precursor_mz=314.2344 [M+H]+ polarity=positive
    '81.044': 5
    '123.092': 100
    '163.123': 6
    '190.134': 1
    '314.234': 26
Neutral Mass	313.2266
Formula	C18H27N5
Precursor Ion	C18H28N5+
Fragments	163.123 C10H15N2+; 123.092 C7H11N2+; 81.044 C4H5N2+
Smiles	CCCn1cc(CNCC2CCN(C)C2c2cccnc2)cn1
Name	{[(2R,3S)-1-methyl-2-(pyridin-3-yl)pyrrolidin-3-yl]methyl}[(1-propyl-1H-pyrazol-4-yl)methyl]amine
Instrument	Bruker timsTOF Pro 2
Collision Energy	20 eV
Ccs	179.8
